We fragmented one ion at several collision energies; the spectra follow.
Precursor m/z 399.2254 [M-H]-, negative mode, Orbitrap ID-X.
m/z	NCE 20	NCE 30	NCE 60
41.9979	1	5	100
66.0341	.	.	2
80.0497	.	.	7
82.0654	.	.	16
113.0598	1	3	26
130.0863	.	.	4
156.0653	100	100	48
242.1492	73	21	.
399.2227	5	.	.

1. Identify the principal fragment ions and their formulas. 41.9979 CNO-
2. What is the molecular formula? C18H32N4O6
3. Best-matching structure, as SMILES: CCC(C)C(NC(=O)N1CCN(C(=O)NC(C(=O)O)C(C)CC)CC1)C(=O)O
